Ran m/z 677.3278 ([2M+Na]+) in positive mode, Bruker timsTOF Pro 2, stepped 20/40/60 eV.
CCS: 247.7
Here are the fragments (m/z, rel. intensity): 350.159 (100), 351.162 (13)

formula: C17H21N5O2
precursor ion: C34H42N10NaO4+
